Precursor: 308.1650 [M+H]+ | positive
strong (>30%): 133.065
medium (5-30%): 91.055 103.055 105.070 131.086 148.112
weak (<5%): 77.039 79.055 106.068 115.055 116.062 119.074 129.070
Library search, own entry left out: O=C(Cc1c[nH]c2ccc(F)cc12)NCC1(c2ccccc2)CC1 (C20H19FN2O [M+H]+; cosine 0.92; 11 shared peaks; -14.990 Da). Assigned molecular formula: C20H21NO2. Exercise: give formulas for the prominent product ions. 148.112 C10H14N+, 133.065 C9H9O+, 131.086 C10H11+, 129.070 C10H9+, 116.062 C9H8+, 105.070 C8H9+, 103.055 C8H7+, 91.055 C7H7+. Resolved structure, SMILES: C1(C(=O)NCC2(c3ccccc3)CC2)CCc2cccc(O)c21. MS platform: Bruker timsTOF Pro 2. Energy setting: 40 eV. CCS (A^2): 172.5.
